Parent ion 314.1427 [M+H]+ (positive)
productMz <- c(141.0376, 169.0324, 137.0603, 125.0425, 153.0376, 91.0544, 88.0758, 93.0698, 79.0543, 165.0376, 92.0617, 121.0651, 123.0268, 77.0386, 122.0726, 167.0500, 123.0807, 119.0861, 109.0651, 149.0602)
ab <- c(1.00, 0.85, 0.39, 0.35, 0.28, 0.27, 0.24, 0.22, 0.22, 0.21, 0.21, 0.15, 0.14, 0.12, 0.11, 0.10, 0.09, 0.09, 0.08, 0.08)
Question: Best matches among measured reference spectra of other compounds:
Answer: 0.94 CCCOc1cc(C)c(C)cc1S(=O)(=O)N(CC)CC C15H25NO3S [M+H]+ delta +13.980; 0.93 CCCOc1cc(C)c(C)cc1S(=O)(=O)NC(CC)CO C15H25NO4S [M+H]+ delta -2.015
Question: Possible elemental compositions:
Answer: C15H21ClFN3O (-0.9 ppm), C15H23NO4S (+2.1 ppm), C17H25Cl2N (-3.1 ppm), C13H20FN5OS (-5.9 ppm), C10H21F2N5O2S (-9.5 ppm); 32 CHNOPSFCl formulas within 10 ppm
Question: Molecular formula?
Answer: C15H23NO4S
Question: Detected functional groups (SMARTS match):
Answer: sulfonamide, benzene ring, morpholine
Question: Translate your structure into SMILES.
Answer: CCCOc1cc(C)c(C)cc1S(=O)(=O)N1CCOCC1
Question: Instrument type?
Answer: Bruker timsTOF Pro 2
Question: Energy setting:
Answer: 40 eV
Question: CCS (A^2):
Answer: 168.2
